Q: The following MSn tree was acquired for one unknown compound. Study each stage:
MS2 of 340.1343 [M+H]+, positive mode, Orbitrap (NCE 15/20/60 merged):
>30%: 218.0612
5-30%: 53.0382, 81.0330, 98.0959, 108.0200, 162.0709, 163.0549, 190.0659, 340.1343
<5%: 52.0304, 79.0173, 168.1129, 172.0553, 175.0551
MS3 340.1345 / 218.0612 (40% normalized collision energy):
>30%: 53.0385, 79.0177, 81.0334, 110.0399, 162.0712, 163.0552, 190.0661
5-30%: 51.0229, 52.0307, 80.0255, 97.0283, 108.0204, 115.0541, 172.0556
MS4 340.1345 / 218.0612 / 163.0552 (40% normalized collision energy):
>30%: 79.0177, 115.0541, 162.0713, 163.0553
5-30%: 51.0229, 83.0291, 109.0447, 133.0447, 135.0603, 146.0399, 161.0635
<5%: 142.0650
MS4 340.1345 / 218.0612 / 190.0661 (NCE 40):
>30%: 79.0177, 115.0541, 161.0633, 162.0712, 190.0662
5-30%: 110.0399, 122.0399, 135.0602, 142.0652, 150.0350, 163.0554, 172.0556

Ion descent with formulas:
C20H19FNO3+, minus C8H10O gives C12H9FNO2+, minus C2HNO gives C10H8FO+
C20H19FNO3+, minus C8H10O gives C12H9FNO2+, minus CO gives C11H9FNO+
Composition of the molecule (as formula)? C20H18FNO3
Structure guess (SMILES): Cc1ccc(OCc2ccc(C(=O)Nc3ccc(F)cc3)o2)cc1C
